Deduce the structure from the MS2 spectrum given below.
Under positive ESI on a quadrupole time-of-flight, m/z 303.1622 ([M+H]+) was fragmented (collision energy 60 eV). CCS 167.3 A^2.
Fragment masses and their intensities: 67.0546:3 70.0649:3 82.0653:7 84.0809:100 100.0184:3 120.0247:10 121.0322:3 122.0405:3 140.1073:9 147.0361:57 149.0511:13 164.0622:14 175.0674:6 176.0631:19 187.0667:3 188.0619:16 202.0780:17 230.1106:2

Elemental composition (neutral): C16H19FN4O. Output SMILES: C1CCN(c2ncnc3ccc(F)cc23)CC1NC(=O)CC.
